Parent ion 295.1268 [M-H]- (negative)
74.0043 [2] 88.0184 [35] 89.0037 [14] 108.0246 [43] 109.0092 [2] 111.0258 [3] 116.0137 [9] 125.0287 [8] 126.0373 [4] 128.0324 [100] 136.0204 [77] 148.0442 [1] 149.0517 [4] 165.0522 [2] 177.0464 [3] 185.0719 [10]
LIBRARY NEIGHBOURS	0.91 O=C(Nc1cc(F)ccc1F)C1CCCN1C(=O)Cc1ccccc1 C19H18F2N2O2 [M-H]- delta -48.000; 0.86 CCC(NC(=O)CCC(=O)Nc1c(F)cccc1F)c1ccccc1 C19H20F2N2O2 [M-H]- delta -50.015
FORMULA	C15H18F2N2O2
FRAGMENTS	136.0204 C7H3FNO-, 128.0324 C6H4F2N-, 108.0246 C6H3FN-
SMILES	CC(C)C(=O)N1CCCC1C(=O)Nc1cc(F)ccc1F
INSTRUMENT	Bruker timsTOF Pro 2
COLLISION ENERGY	60 eV
CCS	167.6
